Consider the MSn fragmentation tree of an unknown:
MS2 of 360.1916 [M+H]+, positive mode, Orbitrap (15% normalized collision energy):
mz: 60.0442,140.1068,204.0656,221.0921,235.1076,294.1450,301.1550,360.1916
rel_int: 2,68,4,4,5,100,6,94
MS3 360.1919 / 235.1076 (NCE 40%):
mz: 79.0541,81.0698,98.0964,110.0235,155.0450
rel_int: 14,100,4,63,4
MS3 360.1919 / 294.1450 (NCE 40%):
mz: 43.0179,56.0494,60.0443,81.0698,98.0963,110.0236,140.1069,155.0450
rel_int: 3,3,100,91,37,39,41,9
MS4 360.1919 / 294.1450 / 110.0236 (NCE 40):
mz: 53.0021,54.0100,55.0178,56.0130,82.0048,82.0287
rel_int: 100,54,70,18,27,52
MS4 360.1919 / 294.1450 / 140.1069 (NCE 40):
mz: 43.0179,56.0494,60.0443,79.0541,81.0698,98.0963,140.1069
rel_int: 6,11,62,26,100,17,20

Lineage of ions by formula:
C19H26N3O4+, minus C7H11NO gives C12H15N2O3+
C19H26N3O4+, minus C5H6 gives C14H20N3O4+, minus C9H16N2O2 gives C5H4NO2+
C19H26N3O4+, minus C5H6 gives C14H20N3O4+, minus C6H6N2O3 gives C8H14NO+
So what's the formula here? C19H25N3O4
Canonical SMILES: O=C1C2C3C=CC(C3)C2C(=O)N1CC(=O)NC1CCC(NC(C)=O)CC1
